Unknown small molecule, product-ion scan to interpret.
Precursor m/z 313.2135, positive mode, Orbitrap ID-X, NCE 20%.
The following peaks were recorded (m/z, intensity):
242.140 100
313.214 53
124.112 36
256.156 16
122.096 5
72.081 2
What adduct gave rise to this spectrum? [M+H]+
Proposed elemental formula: C17H24N6
Output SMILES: Cc1cc(C)n(-c2ccc(NC3CCN(C4CC4)CC3)nn2)n1
